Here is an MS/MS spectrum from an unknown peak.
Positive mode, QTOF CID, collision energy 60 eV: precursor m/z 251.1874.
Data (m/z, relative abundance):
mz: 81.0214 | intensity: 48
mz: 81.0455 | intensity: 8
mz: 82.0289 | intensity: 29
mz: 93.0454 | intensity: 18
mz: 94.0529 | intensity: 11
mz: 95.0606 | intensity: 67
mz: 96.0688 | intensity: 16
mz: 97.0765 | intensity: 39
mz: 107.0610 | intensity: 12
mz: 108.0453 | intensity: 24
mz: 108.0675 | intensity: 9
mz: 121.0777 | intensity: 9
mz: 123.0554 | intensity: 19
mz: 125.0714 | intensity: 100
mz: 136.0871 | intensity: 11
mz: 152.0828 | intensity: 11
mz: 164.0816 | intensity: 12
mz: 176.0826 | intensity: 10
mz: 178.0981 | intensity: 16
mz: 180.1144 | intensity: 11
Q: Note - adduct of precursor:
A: [M+H]+
Q: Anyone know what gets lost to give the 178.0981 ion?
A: C4H11N
Q: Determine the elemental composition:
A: C13H22N4O
Q: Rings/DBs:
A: 5
Q: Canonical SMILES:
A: Cc1c(OC)nc(C)nc1N1CCN(CC)CC1
